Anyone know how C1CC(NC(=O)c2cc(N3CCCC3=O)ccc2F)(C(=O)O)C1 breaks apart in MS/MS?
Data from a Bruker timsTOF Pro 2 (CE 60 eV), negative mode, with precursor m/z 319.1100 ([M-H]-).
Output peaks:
mz,intensity,formula
84.045,13,C4H6NO-
90.033,3,C6H4N-
114.035,3,C8H4N-
116.051,4,C8H6N-
129.058,7,
130.067,6,C9H8N-
132.047,2,
158.061,100,C10H8NO-
171.058,4,
178.067,7,C10H9FNO-
201.067,6,C11H9N2O2-
227.082,4,C13H11N2O2-
CCS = 182.9
